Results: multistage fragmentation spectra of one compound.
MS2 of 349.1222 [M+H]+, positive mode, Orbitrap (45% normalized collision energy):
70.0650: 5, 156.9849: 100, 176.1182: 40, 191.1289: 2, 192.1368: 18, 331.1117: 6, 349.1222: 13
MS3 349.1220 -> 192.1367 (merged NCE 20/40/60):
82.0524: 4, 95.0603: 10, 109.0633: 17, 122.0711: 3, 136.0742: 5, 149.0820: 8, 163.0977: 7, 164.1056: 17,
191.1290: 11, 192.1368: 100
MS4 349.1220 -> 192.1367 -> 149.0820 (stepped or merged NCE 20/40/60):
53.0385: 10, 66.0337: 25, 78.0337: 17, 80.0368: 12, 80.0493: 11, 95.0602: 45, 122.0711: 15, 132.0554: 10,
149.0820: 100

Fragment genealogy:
C17H19ClFN4O+ -(C7H3ClFO)-> C10H16N4+ -(C3H7)-> C7H9N4+
Elemental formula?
C17H18ClFN4O
What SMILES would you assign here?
Cc1cc(CNC(=O)c2ccc(F)cc2Cl)nc(N2CCCC2)n1
